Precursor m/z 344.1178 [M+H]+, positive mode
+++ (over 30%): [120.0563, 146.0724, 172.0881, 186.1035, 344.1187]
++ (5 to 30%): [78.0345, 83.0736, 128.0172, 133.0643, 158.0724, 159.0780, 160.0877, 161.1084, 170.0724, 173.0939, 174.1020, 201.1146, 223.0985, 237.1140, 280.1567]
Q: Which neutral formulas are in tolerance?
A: C16H17N5O2S (+0.7 ppm), C9H19F5N3O3P (+6.1 ppm), C16H14FN5O3 (+7.2 ppm); 69 CHNOPSFCl formulas within 10 ppm
Q: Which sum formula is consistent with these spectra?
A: C16H17N5O2S
Q: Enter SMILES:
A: O=S(=O)(c1ccccn1)N1CCCC(c2nnc3ccccn23)C1
Q: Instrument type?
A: Bruker timsTOF Pro 2
Q: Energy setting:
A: 40 eV
Q: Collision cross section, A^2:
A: 172.4
